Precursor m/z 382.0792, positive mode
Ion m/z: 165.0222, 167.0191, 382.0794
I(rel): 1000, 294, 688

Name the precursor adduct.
[M+H]+
Which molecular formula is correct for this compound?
C17H17ClFN3O2S
Tentative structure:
N(CCC)(Cc1cn2cc(Cl)ccc2n1)S(=O)(=O)c1ccc(F)cc1
Name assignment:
N-({6-chloroimidazo[1,2-a]pyridin-2-yl}methyl)-4-fluoro-N-propylbenzene-1-sulfonamide
Instrument:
Bruker timsTOF Pro 2
Collision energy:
20 eV
Collision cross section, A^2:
185.9
